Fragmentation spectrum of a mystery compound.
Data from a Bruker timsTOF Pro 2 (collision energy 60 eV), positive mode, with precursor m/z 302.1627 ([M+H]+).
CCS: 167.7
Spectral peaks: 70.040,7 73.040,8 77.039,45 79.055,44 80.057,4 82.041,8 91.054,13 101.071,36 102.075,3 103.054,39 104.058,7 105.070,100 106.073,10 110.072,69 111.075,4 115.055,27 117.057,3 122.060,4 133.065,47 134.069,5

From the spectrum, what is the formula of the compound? C15H19N5O2
Can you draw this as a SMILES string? O=C(NCCCn1cncn1)NC1c2ccccc2CC1O
